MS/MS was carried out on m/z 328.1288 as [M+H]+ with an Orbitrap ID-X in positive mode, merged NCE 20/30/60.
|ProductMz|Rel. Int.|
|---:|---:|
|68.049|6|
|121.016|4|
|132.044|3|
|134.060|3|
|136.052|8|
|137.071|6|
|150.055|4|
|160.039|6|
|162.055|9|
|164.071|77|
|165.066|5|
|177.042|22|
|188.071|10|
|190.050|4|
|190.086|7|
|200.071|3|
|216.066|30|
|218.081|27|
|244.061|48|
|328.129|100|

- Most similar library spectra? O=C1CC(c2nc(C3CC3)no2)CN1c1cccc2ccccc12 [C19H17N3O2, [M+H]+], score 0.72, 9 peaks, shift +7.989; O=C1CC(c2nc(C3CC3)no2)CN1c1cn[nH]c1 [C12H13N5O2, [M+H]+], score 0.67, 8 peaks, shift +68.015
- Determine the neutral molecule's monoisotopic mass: 327.1219
- Formula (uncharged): C17H17N3O4
- Identify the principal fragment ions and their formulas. 218.081 C12H12NO3+, 216.066 C12H10NO3+, 188.071 C11H10NO2+, 177.042 C9H7NO3+, 164.071 C9H10NO2+
- Sum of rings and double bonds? 11
- What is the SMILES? O=C1CC(c2nc(C3CC3)no2)CN1c1ccc2c(c1)OCCO2
